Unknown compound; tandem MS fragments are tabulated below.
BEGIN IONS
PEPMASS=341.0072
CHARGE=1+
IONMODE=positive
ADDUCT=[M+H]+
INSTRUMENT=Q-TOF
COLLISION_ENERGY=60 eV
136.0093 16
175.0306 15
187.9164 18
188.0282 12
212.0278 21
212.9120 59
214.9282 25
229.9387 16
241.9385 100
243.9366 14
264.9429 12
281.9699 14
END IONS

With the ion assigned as [M+H]+, the free molecule has mass 341.0072 - 1.0073 = 339.9999.
Allowing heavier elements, C12H13BrN4OS fits at +1.7 ppm (RDBE 8).
So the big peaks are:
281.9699 C10H9BrN3S+, loss of C2H5NO
241.9385 C7H5BrN3S+, loss of C5H9NO
229.9387 C6H5BrN3S+, loss of C6H9NO
214.9282 C6H4BrN2S+, loss of C6H10N2O
212.9120 C6H2BrN2S+, loss of C6H12N2O
212.0278 C11H6N3S+, loss of CH8BrNO
136.0093 C6H4N2S+, loss of C6H10BrN2O
Fragment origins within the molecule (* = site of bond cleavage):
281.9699 *C1CCN(c2ncnc3cc(Br)sc23)C1
229.9387 *N(*)c1ncnc2cc(Br)sc12
214.9282 *c1ncnc2cc(Br)sc12
212.9120 *c1ncnc2cc(Br)sc12
Answer: C12H13BrN4OS, CNC(=O)C1CCN(c2ncnc3cc(Br)sc23)C1
